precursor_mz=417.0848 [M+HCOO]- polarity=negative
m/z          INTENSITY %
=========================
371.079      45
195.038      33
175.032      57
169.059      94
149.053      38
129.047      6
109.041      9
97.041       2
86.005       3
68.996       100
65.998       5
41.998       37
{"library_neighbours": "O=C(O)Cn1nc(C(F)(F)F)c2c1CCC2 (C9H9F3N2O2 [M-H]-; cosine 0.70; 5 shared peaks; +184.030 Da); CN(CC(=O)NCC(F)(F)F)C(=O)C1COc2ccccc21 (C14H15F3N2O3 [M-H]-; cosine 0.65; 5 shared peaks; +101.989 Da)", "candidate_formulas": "C15H15F3N4O2S (-0.5 ppm), C18H20ClF2O2P (+2.3 ppm), C18H14F2N4OS (+2.6 ppm), C11H22FN4O3PS2 (+3.0 ppm); 76 CHNOPSFCl formulas within 5 ppm", "formula": "C15H15F3N4O2S", "precursor_ion": "C16H16F3N4O4S-", "fragments": "371.079 C15H14F3N4O2S-, 195.038 C6H6F3N2O2-, 175.032 C6H5F2N2O2-, 169.059 C5H8F3N2O-, 149.053 C5H7F2N2O-, 109.041 C5H5N2O-, 68.996 CF3-, 41.998 CNO-", "neutral_losses": "CH2O2 (formic acid from the adduct) to 371.079", "smiles": "c1snc(-c2ccccc2)c1NC(=O)NC(C)C(=O)NCC(F)(F)F", "instrument": "Orbitrap ID-X, MSn scans merged into one pseudo-MS2", "collision_energy": "NCE 15/20/40/60 merged"}
